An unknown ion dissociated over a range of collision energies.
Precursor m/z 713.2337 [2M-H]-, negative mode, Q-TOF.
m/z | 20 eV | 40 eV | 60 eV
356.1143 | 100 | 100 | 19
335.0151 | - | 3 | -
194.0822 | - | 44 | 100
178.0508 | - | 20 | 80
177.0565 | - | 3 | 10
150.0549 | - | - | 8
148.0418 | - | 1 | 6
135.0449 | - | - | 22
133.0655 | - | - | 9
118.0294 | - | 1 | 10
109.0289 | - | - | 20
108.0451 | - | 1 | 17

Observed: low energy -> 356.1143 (C19H18NO6-) base peak; high energy -> 194.0822 (C10H12NO3-) base peak.
Which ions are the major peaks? 356.1143 C19H18NO6-, 194.0822 C10H12NO3-, 178.0508 C9H8NO3-, 177.0565 C10H9O3-, 135.0449 C8H7O2-, 109.0289 C6H5O2-, 108.0451 C6H6NO-. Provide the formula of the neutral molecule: C19H19NO6. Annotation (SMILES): COc1cccc(C(CC(=O)O)NC(=O)C2COc3ccccc3O2)c1.
